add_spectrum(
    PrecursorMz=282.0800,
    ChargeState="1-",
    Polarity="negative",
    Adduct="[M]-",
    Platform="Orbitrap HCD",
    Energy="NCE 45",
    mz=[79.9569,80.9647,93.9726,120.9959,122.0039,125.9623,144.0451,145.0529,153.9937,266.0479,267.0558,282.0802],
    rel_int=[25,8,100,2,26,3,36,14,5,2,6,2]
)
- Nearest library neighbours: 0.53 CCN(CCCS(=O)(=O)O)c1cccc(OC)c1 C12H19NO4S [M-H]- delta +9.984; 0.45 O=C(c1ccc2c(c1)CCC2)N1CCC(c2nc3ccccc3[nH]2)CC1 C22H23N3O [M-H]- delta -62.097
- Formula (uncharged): C13H16NO4S+
- State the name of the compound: 3-(6-methoxyquinolin-1-ium-1-yl)propane-1-sulfonic acid
- Structure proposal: [n+]1(CCCS(=O)(=O)O)cccc2cc(OC)ccc21
